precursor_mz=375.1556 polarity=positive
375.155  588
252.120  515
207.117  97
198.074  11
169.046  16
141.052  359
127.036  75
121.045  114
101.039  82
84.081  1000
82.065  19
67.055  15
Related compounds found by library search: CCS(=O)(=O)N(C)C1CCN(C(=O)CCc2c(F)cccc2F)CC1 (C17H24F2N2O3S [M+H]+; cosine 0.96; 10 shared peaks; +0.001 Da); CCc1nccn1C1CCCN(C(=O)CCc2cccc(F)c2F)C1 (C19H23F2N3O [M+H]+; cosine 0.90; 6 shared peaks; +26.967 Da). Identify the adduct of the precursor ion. [M+H]+. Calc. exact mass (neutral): 374.1476. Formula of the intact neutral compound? C17H24F2N2O3S. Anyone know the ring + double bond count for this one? 6. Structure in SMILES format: CCN(C1CCN(C(=O)CCc2c(F)cccc2F)CC1)S(C)(=O)=O. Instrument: Bruker timsTOF Pro 2. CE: stepped 20/40/60 eV. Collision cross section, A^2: 180.2.
